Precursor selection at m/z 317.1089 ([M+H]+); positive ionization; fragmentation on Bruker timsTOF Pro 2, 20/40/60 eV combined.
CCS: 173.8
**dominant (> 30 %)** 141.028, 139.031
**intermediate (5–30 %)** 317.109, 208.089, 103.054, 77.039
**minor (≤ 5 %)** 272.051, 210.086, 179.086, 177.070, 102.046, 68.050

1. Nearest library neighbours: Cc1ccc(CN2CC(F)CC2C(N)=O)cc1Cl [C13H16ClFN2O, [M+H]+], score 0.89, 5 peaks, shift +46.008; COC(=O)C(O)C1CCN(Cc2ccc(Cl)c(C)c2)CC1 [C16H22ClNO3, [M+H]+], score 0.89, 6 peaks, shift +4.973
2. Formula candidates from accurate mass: C14H18ClF5 (-0.3 ppm), C11H16N4O7 (-0.9 ppm), C14H21ClN2O2S (+1.3 ppm), C18H18FO2P (-3.9 ppm), C14H15F3N2O3 (-5.9 ppm); 61 CHNOPSFCl formulas within 10 ppm
3. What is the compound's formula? C14H21ClN2O2S
4. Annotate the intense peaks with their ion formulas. 208.089 C12H15ClN+; 139.031 C8H8Cl+; 103.054 C8H7+; 77.039 C6H5+
5. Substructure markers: 77.039 = phenyl
6. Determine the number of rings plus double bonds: 5
7. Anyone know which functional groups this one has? tertiary amine, sulfonamide, benzene ring, pyrrolidine, aryl chloride
8. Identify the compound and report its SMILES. CCNS(=O)(=O)C1CCN(Cc2ccc(C)c(Cl)c2)C1
9. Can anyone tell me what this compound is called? 1-[(3-chloro-4-methylphenyl)methyl]-N-ethylpyrrolidine-3-sulfonamide
